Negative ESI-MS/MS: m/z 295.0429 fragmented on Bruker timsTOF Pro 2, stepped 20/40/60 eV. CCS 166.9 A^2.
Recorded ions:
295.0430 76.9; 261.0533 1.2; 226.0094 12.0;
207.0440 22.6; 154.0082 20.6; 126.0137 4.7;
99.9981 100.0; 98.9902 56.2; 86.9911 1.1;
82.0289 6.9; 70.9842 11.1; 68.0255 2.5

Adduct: [M-H]-. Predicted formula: C12H13ClN4OS. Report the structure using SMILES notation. CC(Sc1nnc[nH]1)C(=O)NCc1ccc(Cl)cc1.
